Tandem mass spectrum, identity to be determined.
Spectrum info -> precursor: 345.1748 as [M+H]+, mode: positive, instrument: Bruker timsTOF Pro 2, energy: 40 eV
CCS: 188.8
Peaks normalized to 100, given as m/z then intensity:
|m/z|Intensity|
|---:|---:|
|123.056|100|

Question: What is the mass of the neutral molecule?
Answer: 344.1671
Question: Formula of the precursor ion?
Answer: C18H25N4OS+
Question: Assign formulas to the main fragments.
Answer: 123.056 C6H7N2O+
Question: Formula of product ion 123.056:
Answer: C6H7N2O+
Question: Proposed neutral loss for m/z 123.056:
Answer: C12H18N2S
Question: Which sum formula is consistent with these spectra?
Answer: C18H24N4OS
Question: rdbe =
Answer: 9
Question: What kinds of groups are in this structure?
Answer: amide, tertiary amine, thioether, benzene ring, pyrazole
Question: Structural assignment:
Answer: Cc1ccc(CN2CCSCC2)cc1NC(=O)c1cnn(C)c1C
